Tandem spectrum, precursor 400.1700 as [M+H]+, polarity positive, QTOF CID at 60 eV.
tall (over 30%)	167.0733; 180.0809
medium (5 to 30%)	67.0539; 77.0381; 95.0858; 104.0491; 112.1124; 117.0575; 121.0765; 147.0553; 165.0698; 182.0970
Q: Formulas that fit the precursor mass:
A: C21H25N3O3S (+2.7 ppm), C14H22FN9O2S (+6.5 ppm), C10H22F5N7O4 (-6.6 ppm); 109 CHNOPSFCl formulas within 10 ppm
Q: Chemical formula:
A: C21H25N3O3S
Q: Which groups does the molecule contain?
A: aniline nitrogen; sulfonamide; urea; benzene ring
Q: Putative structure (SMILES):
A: c1ccc(CNC(=O)N2CC(CC3CC3)C2)c(NS(=O)(=O)c2ccccc2)c1
